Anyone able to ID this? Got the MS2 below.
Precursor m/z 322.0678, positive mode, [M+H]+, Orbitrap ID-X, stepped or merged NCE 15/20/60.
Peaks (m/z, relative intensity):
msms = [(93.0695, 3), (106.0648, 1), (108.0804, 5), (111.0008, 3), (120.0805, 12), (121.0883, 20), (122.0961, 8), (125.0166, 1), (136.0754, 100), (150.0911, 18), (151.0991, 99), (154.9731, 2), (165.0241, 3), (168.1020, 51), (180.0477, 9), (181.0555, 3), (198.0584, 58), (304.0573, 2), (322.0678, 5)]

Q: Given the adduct [M+H]+, what is the neutral mass? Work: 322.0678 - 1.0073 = 321.0605 Da.
Considering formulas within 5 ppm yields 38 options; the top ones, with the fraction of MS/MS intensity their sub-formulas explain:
C14H15N3O2S2 -0.1 ppm, 100%
C13H17ClFNO3S +1.1 ppm, 100%
C11H16FN3O3S2 -3.7 ppm, 100%
Rather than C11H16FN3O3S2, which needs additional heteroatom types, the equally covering C14H15N3O2S2 is selected (-0.1 ppm, RDBE 9).
Consistent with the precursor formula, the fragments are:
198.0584 C9H12NO2S+, loss of C5H4N2S
180.0477 C9H10NOS+, loss of C5H6N2OS
151.0991 C9H13NO+, loss of C5H3N2OS2
150.0911 C9H12NO+, loss of C5H4N2OS2
136.0754 C8H10NO+, loss of C6H6N2OS2
121.0883 C8H11N+, loss of C6H5N2O2S2
120.0805 C8H10N+, loss of C6H6N2O2S2
Substructures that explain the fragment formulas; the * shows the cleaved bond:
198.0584 *[S+]([O-])Cc1ncc(C)c(OC)c1C
180.0477 *[S+](*)Cc1ncc(C)c(OC)c1C
151.0991 *Cc1ncc(C)c(OC)c1C
150.0911 *Cc1ncc(C)c(OC)c1C
Best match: [nH]1c([S+]([O-])Cc2ncc(C)c(OC)c2C)nc2sccc12 [C14H15N3O2S2]
